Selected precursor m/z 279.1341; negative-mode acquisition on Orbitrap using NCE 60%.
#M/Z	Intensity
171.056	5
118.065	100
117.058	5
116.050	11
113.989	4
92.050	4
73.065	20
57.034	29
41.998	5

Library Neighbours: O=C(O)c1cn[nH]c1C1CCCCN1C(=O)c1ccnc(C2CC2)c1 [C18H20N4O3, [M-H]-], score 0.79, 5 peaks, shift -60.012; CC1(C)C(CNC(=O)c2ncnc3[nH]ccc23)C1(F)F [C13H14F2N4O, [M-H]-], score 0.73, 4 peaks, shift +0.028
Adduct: [M-H]-
Formula: C14H20N2O4
Precursor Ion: C14H19N2O4-
Fragments: 118.065 C8H8N-, 116.050 C8H6N-, 73.065 C4H9O-, 57.034 C3H5O-, 41.998 CNO-
Groups: carboxylic acid, primary amine, carbamate, benzene ring
Smiles: CC(C)(C)OC(=O)Nc1ccc(C(N)CC(=O)O)cc1
